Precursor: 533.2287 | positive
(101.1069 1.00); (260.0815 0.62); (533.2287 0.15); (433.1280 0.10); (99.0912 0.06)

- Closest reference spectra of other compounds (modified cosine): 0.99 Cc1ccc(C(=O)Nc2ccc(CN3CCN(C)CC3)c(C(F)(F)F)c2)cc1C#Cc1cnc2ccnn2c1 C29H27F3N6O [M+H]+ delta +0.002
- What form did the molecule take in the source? [M+H]+
- Candidate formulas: C20H41N2O10PS (-1.0 ppm), C29H27F3N6O (+3.0 ppm), C20H42Cl2N6O2S2 (+5.0 ppm); 200 CHNOPSFCl formulas within 5 ppm
- Identify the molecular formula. C29H27F3N6O
- In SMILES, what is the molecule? c12ncc(C#Cc3cc(C(=O)Nc4ccc(CN5CCN(C)CC5)c(C(F)(F)F)c4)ccc3C)cc1cn[nH]2
- Instrument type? Orbitrap ID-X
- Collision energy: NCE 20
